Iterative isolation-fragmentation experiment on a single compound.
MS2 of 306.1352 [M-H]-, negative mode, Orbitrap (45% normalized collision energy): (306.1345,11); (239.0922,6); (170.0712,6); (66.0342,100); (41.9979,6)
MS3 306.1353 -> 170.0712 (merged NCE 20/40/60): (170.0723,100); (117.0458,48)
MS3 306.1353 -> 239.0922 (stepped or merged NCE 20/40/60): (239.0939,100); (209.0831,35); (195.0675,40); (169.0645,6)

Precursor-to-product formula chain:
C17H16N5O- -(C7H8N2O)-> C10H8N3-
C17H16N5O- -(C4H5N)-> C13H11N4O-
1. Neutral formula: C17H17N5O
2. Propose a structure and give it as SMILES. c1ccc(Nc2ncccn2)cc1C(=O)NCCn1cccc1
